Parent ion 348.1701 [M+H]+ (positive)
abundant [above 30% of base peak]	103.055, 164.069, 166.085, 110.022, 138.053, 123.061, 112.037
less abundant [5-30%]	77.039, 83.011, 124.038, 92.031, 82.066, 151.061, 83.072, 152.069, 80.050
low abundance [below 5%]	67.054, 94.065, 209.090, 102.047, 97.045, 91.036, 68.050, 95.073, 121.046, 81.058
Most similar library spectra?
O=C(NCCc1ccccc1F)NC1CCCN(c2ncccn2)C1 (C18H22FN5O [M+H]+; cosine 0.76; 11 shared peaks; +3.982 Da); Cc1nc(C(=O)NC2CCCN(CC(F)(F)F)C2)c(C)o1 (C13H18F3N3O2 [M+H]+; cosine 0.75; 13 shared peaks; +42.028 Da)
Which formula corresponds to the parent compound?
C16H21F4N3O
Which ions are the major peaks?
166.085 C7H11F3N+, 164.069 C7H9F3N+, 138.053 C5H7F3N+, 110.022 C3H3F3N+, 103.055 C8H7+
Putative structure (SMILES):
CC(NC(=O)NCC1CCN(CC(F)(F)F)C1)c1cccc(F)c1
Instrument:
Bruker timsTOF Pro 2
CE:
60 eV
Collision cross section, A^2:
171.0
